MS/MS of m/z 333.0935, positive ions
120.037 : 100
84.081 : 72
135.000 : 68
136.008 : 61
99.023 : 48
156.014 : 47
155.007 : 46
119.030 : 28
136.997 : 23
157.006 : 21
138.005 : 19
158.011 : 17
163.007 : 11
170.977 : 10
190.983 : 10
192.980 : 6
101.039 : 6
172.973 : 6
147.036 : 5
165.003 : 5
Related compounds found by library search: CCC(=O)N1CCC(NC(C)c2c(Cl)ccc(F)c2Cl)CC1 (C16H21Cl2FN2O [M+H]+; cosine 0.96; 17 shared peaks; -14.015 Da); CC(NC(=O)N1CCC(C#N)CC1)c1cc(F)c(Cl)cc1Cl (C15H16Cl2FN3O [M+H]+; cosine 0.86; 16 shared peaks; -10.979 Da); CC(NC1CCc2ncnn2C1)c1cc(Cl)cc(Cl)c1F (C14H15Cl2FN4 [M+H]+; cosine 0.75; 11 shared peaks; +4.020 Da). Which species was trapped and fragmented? [M+H]+. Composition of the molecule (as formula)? C15H19Cl2FN2O. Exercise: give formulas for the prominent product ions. 156.014 C8H6ClF+; 136.008 C8H5Cl+; 135.000 C8H4Cl+; 120.037 C8H5F+; 84.081 C5H10N+. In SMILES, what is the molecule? CC(=O)N1CCC(NC(C)c2c(Cl)ccc(F)c2Cl)CC1. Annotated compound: 1-(4-{[1-(2,6-dichloro-3-fluorophenyl)ethyl]amino}piperidin-1-yl)ethan-1-one. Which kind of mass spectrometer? Bruker timsTOF Pro 2. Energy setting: 60 eV. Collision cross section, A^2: 167.1.
